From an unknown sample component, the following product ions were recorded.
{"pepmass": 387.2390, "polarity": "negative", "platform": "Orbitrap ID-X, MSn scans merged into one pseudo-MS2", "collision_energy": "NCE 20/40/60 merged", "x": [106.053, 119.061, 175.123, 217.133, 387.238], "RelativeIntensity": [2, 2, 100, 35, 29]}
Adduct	[M-H]-
Formula	C21H32N4O3
Name	4-ACETAMIDO-N-[3-(MORPHOLIN-4-YL)PROPYL]-2-(PIPERIDIN-1-YL)BENZAMIDE
Smiles	C1COCCN1CCCNC(=O)c1ccc(NC(C)=O)cc1N1CCCCC1
